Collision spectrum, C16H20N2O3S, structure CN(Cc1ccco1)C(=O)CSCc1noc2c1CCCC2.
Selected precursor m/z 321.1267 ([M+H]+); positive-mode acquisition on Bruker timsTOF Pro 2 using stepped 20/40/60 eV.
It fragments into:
strong (>30%): 81.034
medium (5-30%): 182.064 210.059 321.128
CCS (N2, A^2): 174.6
